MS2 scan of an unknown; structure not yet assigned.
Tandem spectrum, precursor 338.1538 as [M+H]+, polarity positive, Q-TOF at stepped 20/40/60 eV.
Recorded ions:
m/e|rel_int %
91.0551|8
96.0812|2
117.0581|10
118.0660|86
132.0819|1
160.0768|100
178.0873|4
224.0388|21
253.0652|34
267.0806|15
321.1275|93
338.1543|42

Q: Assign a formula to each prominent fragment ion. 321.1275 C16H21N2O3S+; 160.0768 C10H10NO+; 118.0660 C8H8N+. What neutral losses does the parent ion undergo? H3N (ammonia) to 321.1275. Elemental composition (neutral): C16H23N3O3S. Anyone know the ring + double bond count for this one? 7. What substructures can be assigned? amide; primary amine; sulfonamide; benzene ring; piperidine. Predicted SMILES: CC(=O)N1CCc2ccc(S(=O)(=O)N3CCC(N)CC3C)cc21. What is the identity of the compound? 1-{6-[(4-amino-2-methylpiperidin-1-yl)sulfonyl]-2,3-dihydro-1H-indol-1-yl}ethan-1-one.
